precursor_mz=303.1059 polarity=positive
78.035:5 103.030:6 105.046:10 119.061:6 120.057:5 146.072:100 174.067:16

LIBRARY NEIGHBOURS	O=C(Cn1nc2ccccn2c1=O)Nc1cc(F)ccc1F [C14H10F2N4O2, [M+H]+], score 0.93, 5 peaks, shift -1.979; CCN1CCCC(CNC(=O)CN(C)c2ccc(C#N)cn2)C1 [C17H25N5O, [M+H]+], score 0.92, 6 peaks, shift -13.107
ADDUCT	[M+H]+
FORMULA	C15H12F2N4O
RDBE	11
GROUPS	amide, nitrile, benzene ring, pyridine, aryl fluoride
NAME	2-[(3-cyanopyridin-2-yl)(methyl)amino]-N-(3,5-difluorophenyl)acetamide
SMILES	CN(CC(=O)Nc1cc(F)cc(F)c1)c1ncccc1C#N
INSTRUMENT	Bruker timsTOF Pro 2
COLLISION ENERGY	stepped 20/40/60 eV
CCS	172.0
